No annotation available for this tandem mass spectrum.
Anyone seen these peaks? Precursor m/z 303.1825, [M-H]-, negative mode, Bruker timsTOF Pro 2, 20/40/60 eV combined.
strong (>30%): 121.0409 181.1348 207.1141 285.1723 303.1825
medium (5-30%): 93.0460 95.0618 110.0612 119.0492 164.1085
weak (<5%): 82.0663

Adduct [M-H]- -> M = 303.1825 + 1.0073 = 304.1898 Da
The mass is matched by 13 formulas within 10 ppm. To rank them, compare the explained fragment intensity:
C16H24N4O2 -0.5 ppm, 100%
C9H21FN10O +4.6 ppm, 64%
C13H25FN4O3 -4.2 ppm, 50%
C14H29N2O3P -5.9 ppm, 50%
In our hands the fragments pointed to C16H24N4O2: -0.5 ppm, RDBE 7.
Taking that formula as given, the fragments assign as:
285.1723 C16H21N4O-, loss of water (H2O)
207.1141 C11H15N2O2-, loss of C5H8N2
181.1348 C10H17N2O-, loss of C6H6N2O
164.1085 C10H14NO-, loss of C6H9N3O
121.0409 C6H5N2O-, loss of C10H18N2O
119.0492 C8H7O-, loss of C8H16N4O
95.0618 C5H7N2-, loss of C11H16N2O2
Substructures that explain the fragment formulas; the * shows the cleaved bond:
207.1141 *C(=O)NC1(C(=O)NCC2CC2)CCCC1
181.1348 *NC1(C(=O)NCC2CC2)CCCC1
164.1085 *C1(C(=O)NCC2CC2)CCCC1
121.0409 *C(=O)Cc1cc(C)[nH]n1
The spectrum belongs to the C16H24N4O2 compound C1CCCC1(NC(=O)Cc1cc(C)[nH]n1)C(=O)NCC1CC1.
